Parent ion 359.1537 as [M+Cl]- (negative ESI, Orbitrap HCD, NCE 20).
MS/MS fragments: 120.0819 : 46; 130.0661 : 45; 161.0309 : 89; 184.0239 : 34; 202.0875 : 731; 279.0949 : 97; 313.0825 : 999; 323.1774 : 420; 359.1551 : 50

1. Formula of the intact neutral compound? C20H24N2O2
2. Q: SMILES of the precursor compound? Cc1cc(C)cc(NC(=O)CCC(=O)Nc2cc(C)cc(C)c2)c1
